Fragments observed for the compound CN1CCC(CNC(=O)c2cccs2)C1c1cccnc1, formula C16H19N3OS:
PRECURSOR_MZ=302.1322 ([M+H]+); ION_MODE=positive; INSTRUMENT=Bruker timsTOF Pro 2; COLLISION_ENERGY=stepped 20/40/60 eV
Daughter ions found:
strong (>30%): 302.1326 110.9904 96.0812
medium (5-30%): 120.0813 163.1234 80.0496 132.0815 175.1234 117.0572 130.0655 259.0904 144.0814 118.0650 271.0900
weak (<5%): 82.9951 81.0572 223.0905
CCS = 171.2
